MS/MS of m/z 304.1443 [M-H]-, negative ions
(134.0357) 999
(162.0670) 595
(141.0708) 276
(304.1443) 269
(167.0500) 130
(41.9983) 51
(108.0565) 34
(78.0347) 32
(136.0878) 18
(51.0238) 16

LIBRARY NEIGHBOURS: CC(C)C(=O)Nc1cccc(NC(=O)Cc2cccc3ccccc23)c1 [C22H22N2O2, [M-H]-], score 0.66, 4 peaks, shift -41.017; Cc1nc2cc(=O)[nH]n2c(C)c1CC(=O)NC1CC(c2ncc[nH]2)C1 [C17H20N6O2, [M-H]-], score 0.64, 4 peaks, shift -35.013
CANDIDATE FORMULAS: C12H16FN9 (+1.0 ppm), C13H24ClN3O3 (+3.1 ppm), C12H24N3O4P (+3.7 ppm), C19H19N3O (-4.0 ppm), C11H21ClFN7 (-5.0 ppm); 10 CHNOPSFCl formulas within 5 ppm
FORMULA: C19H19N3O
DIAGNOSTIC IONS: 41.9983 = cyanate
SMILES: N(C(=O)Cc1ccc2ccccc2c1)c1cc(C2CCC2)[nH]n1
NAME: CDK5 inhibitor 20-223
INSTRUMENT: Orbitrap ID-X, MSn scans merged into one pseudo-MS2
COLLISION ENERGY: stepped or merged NCE 20/30/40/60
